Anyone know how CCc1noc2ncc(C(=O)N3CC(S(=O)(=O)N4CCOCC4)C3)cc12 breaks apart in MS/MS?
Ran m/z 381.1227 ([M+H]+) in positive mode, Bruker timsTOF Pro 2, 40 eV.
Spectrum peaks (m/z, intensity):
188.046=6% "C9H6N3O2+", 176.049=4%, 175.051=7% "C9H7N2O2+", 149.036=4% "C7H5N2O2+", 147.020=100% "C7H3N2O2+", 134.028=3% "C4H8NO2S+", 126.092=16%, 120.032=3% "C6H4N2O+", 119.025=6% "C6H3N2O+", 114.092=13%, 100.076=23%, 88.076=5% "C4H10NO+"
